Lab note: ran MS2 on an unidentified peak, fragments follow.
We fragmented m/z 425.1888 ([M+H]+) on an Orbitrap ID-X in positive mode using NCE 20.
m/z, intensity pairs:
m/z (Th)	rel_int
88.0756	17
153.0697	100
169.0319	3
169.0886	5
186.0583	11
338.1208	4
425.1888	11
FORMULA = C24H28N2O3S
SMILES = Cc1ccc(S(=O)(=O)NCC(c2cccc3ccccc23)N2CCOCC2)cc1C
